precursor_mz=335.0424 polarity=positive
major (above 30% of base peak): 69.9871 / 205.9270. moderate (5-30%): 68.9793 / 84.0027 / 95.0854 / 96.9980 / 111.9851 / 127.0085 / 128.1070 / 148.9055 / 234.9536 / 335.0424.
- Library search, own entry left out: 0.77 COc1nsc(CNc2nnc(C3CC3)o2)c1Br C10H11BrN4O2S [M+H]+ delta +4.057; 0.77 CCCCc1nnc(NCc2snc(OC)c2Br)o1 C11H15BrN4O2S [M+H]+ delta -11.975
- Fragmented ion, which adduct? [M+H]+
- Assigned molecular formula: C12H19BrN2O2S
- What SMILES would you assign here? COc1nsc(CNCC(CO)CC2CC2)c1Br
- MS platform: Orbitrap ID-X, MSn scans merged into one pseudo-MS2
- CE: NCE 20/30/40/60 merged
